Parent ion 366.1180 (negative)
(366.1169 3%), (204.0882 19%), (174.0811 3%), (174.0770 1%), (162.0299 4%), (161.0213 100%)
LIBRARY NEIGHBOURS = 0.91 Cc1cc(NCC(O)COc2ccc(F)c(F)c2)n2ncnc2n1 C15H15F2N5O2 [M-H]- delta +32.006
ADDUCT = [M-H]-
FORMULA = C16H16F3N5O2
FRAGMENTS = 204.0882 C9H10N5O-
SMILES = Cc1cc(NCC(O)COc2cccc(C(F)(F)F)c2)n2ncnc2n1
NAME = 1-({5-methyl-[1,2,4]triazolo[1,5-a]pyrimidin-7-yl}amino)-3-[3-(trifluoromethyl)phenoxy]propan-2-ol
INSTRUMENT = Bruker timsTOF Pro 2
COLLISION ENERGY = 20/40/60 eV combined
CCS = 190.7
